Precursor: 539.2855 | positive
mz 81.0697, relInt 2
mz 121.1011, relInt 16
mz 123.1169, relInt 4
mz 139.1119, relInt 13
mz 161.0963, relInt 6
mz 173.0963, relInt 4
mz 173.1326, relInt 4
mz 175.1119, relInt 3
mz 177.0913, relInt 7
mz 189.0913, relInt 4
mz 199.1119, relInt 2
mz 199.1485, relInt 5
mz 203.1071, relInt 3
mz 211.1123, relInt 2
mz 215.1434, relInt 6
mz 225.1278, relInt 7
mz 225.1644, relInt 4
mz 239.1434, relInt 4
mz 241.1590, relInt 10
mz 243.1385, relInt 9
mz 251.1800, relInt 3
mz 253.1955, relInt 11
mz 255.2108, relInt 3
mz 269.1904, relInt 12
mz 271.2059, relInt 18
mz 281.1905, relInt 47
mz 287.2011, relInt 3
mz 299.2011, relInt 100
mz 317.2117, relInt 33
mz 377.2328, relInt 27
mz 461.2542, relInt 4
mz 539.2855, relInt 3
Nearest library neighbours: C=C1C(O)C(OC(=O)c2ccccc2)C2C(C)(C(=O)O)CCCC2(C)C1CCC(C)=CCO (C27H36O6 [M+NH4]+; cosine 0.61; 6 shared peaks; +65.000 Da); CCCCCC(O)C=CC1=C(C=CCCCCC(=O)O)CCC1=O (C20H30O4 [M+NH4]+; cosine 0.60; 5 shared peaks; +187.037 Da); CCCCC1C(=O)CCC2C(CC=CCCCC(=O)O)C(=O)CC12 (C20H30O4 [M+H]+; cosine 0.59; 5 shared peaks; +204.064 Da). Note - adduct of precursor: [M+H]+. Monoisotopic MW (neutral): 538.2778. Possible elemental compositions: C31H45Cl2FO2 (+0.3 ppm), C32H43ClN2OS (-0.4 ppm), C28H42O10 (+0.8 ppm), C22H44F2O12 (-3.5 ppm); 137 CHNOPSFCl formulas within 5 ppm. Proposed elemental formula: C28H42O10. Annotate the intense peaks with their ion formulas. 317.2117 C20H29O3+; 299.2011 C20H27O2+; 281.1905 C20H25O+. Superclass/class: Lipids and lipid-like molecules > Prenol lipids > Terpene glycosides. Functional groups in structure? ester, ketone, alcohol, glycoside. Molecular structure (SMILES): CC(=O)OC12CC(C)C(O)C1C=C(COC1OC(CO)C(O)C(O)C1O)CCC1C(C=C(C)C2=O)C1(C)C. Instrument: Orbitrap ID-X. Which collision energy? NCE 15.
